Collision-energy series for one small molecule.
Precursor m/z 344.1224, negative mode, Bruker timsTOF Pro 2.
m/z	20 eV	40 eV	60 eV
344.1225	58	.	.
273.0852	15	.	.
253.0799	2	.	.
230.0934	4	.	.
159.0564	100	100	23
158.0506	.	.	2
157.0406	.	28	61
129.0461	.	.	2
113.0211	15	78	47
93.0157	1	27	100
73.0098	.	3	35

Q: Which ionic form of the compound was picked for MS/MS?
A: [M-H]-
Q: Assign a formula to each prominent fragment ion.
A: 273.0852 C15H11F2N2O-, 159.0564 C9H7N2O-, 157.0406 C9H5N2O-, 113.0211 C6H3F2-
Q: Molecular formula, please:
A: C18H17F2N3O2
Q: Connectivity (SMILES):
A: CCNC(=O)N1CCc2ccc(NC(=O)c3cccc(F)c3F)cc21
